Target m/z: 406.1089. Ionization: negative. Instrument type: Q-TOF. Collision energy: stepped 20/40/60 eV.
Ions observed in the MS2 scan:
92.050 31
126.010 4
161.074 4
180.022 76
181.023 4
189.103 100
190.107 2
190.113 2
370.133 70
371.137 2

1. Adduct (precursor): [M+Cl]-
2. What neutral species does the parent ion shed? ClH (hydrogen chloride) to 370.133
3. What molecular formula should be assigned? C20H22ClN3O2
4. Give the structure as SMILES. O=C(CCN1CCCC1C(=O)Nc1ccccc1)Nc1cccc(Cl)c1
